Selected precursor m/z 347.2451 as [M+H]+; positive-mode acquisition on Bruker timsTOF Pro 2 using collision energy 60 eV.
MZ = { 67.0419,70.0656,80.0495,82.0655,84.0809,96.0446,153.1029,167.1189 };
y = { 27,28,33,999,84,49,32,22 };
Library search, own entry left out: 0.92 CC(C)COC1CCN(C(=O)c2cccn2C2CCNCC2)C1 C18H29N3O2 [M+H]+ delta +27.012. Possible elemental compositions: C19H30N4O2 (+2.7 ppm), C18H34O6 (+6.6 ppm), C14H28F2N8 (-7.7 ppm); 16 CHNOPSFCl formulas within 10 ppm. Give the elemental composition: C19H30N4O2. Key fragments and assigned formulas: 153.1029 C8H13N2O+, 96.0446 C5H6NO+, 84.0809 C5H10N+, 82.0655 C5H8N+, 80.0495 C5H6N+. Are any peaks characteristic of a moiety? 70.0656 = pyrrolinium (proline/pyrrolidine immonium). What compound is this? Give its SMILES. c1(OC2CCN(CC(=O)NCC3CCC3)C2)ccnc(CN(C)C)c1.
